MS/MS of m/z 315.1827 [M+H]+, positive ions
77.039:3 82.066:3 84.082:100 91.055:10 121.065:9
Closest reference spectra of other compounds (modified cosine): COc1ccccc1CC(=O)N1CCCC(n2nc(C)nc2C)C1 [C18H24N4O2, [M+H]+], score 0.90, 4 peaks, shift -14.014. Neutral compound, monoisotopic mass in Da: 314.1743. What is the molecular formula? C17H22N4O2. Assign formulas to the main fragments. 121.065 C8H9O+; 91.055 C7H7+; 84.082 C5H10N+; 82.066 C5H8N+; 77.039 C6H5+. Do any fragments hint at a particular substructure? 91.055 = benzyl/tropylium; 84.082 = tetrahydropyridinium (piperidine type); 77.039 = phenyl. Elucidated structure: COc1cccc(CNC(=O)c2cnn(C3CCCNC3)c2)c1. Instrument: Bruker timsTOF Pro 2. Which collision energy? 60 eV. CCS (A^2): 193.3.
